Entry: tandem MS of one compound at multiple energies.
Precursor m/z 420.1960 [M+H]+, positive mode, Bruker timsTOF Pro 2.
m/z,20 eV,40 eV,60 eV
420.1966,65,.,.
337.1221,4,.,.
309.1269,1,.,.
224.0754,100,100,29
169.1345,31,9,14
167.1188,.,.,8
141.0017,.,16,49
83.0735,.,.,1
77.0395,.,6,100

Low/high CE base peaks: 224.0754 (C11H14NO2S+) / 77.0395 (C6H5+).
Based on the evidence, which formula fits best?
C21H29N3O4S
Proposed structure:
CN1CCC2(CCN(C(=O)C3CCCCN3S(=O)(=O)c3ccccc3)CC2)C1=O
